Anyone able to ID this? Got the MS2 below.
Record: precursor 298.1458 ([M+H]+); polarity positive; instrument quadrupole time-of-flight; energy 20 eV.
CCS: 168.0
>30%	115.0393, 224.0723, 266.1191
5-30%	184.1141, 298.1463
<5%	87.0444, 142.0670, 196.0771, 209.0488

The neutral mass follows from [M+H]+ as 298.1458 - 1.0073 = 297.1385 Da.
Accurate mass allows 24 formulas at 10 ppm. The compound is C15H20FNO4 (+3.0 ppm, 6 rings plus double bonds).
Which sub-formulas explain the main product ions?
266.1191 C14H17FNO3+, loss of methanol (CH4O)
224.0723 C11H11FNO3+, loss of C4H10O
184.1141 C10H15FNO+, loss of C5H6O3
115.0393 C5H7O3+, loss of C10H14FNO
87.0444 C4H7O2+, loss of C11H14FNO2
The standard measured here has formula C15H20FNO4 and structure COC(=O)CCC(=O)N(c1ccc(OC)c(F)c1)C(C)C.
